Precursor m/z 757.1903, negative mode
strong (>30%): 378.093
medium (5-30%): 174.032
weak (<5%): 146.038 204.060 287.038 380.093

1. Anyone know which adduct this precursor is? [2M-H]-
2. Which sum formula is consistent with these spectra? C20H17N3O3S
3. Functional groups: phenol, thioether, benzene ring
4. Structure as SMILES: Cc1nnc(SCc2cc(=O)oc3cc(O)ccc23)n1Cc1ccccc1
5. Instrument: Bruker timsTOF Pro 2
6. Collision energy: 20/40/60 eV combined
7. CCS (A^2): 254.2
